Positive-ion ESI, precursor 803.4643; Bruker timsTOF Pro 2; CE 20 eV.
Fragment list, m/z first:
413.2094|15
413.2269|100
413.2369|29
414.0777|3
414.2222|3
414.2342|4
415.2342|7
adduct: [2M+Na]+
formula: C19H30N6O3
